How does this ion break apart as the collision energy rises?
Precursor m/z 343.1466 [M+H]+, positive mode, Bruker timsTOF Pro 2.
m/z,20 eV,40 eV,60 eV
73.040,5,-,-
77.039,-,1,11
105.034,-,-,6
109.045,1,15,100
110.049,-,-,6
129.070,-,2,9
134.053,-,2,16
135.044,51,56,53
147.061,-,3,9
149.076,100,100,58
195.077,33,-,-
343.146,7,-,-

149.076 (C10H10F+) is most intense at low collision energy but is overtaken by 109.045 (C7H6F+) at high collision energy.
1. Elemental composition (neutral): C19H19FN2O3
2. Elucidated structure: O=C(NCc1ccc2c(c1)OCO2)NC1CCCc2cc(F)ccc21
